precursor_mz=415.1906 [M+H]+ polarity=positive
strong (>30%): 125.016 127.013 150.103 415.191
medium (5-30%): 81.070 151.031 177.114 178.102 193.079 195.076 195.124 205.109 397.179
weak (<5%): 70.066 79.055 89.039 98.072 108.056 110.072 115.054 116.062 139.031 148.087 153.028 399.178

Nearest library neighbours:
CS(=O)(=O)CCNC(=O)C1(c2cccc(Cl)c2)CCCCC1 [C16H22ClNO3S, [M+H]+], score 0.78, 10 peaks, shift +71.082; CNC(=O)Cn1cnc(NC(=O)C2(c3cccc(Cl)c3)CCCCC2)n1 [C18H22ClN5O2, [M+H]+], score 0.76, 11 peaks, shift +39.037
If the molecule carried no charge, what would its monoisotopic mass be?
414.1823
Assigned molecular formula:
C22H27ClN4O2
Functional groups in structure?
amide, lactam, benzene ring, pyrazole, aryl chloride
Best-matching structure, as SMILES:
Cn1ccc(N2CCCC(NC(=O)C3(c4cccc(Cl)c4)CCCCC3)C2=O)n1
MS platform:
Bruker timsTOF Pro 2
Collision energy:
20/40/60 eV combined
Collision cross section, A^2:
198.9
